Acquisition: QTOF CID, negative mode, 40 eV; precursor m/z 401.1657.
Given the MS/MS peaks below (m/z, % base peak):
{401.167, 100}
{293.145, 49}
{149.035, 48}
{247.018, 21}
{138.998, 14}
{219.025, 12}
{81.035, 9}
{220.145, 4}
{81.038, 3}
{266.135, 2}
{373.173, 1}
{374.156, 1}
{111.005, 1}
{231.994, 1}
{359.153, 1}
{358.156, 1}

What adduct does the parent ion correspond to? [M-H]-
Chemical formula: C20H26N4O3S
Which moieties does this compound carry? amide, tertiary amine, piperidine, pyrrolidine, furan, thiazole
Translate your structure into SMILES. Cc1occc1C(=O)Nc1nc(CC(=O)N2CCC(N3CCCC3)CC2)cs1
